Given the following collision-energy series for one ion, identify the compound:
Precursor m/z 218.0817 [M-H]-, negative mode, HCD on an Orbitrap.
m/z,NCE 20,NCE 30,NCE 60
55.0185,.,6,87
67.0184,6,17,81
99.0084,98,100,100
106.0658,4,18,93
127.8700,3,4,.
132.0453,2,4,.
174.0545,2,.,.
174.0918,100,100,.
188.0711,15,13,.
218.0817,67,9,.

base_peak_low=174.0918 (C11H12NO-); base_peak_high=99.0084 (C4H3O3-)
Give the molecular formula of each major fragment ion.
188.0711 C11H10NO2-; 174.0918 C11H12NO-; 106.0658 C7H8N-; 99.0084 C4H3O3-; 67.0184 C4H3O-; 55.0185 C3H3O-
Predicted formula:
C12H13NO3
Tentative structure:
Cc1ccccc1N1CC(C(=O)O)CC1=O
